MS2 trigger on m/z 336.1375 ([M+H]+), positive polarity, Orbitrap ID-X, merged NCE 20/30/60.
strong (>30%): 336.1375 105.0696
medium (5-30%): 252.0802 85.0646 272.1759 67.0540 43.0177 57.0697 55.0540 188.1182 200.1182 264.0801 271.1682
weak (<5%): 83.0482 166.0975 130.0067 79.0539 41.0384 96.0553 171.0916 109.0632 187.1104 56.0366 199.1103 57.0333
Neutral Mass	335.1304
Precursor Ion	C16H22N3O3S+
Fragments	252.0802 C11H14N3O2S+, 105.0696 C8H9+, 85.0646 C5H9O+, 67.0540 C5H7+, 43.0177 C2H3O+
Diagnostic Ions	57.0697 = butyl cation
Formula	C16H21N3O3S
Rdbe	8
Groups	aniline nitrogen, sulfonamide, benzene ring, pyrazole
Smiles	n1(C2CCOCC2)cc(NS(=O)(=O)Cc2cccc(C)c2)cn1
